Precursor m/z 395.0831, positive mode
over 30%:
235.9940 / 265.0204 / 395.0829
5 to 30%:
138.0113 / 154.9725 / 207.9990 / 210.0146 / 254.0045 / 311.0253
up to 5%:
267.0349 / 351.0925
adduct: [M+H]+
candidate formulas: C18H19ClN2O4S (+1.1 ppm), C10H14F4N4O8 (+2.7 ppm), C14H25Cl2FO5S (-6.5 ppm), C10H20FN2O11P (-7.7 ppm); 212 CHNOPSFCl formulas within 10 ppm
formula: C18H19ClN2O4S
fragments: 311.0253 C13H12ClN2O3S+; 265.0204 C12H10ClN2OS+; 235.9940 C11H7ClNOS+; 210.0146 C10H9ClNS+; 207.9990 C10H7ClNS+
rdbe: 10
groups: carboxylic acid, amide, benzene ring, thiazole, aryl chloride
smiles: Cc1nc(-c2cccc(Cl)c2)sc1C(=O)N(CC(=O)O)C1CCOCC1
instrument: Bruker timsTOF Pro 2
collision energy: 20/40/60 eV combined
ccs: 195.6
